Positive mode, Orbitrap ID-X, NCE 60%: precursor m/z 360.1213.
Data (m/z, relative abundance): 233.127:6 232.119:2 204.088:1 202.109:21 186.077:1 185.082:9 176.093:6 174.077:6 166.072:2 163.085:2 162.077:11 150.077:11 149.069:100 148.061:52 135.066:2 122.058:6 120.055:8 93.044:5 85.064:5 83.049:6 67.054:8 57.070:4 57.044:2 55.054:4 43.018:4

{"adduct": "[M+H]+", "formula": "C17H18ClN5O2", "class": "Organoheterocyclic compounds > Pyrazolopyrimidines > Pyrazolo3,4-dpyrimidines", "groups": "aniline nitrogen; benzene ring; pyrazole; pyrimidine; aryl chloride", "smiles": "Nc1ncnc2c1c(COc1cccc(Cl)c1)nn2C1CCOCC1"}
